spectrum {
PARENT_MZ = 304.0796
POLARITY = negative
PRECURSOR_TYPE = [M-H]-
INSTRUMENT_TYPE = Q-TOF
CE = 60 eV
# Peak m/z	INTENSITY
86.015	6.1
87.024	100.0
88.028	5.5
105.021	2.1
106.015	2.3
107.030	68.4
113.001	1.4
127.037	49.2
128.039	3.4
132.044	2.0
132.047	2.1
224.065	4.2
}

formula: C16H13F2NO3
smiles: O=C(Cc1ccc(F)c(F)c1)NCc1cccc(C(=O)O)c1
name: 3-{[2-(3,4-difluorophenyl)acetamido]methyl}benzoic acid
